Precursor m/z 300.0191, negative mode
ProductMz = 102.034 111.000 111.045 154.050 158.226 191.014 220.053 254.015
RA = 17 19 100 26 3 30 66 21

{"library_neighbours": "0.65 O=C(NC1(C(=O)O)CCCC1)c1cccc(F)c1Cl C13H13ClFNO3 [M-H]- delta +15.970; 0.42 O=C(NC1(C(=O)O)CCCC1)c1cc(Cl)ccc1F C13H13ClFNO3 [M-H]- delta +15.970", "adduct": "[M-H]-", "neutral_mass": "301.0272", "formula": "C13H13Cl2NO3", "fragments": "254.015 C12H10Cl2NO-, 220.053 C12H11ClNO-, 154.050 C7H8NO3-, 111.045 C6H7O2-, 111.000 C6H4Cl-", "groups": "carboxylic acid, amide, benzene ring, aryl chloride", "smiles": "O=C(NC1(C(=O)O)CCCC1)c1cccc(Cl)c1Cl", "instrument": "Bruker timsTOF Pro 2", "collision_energy": "40 eV", "ccs": "168.7"}
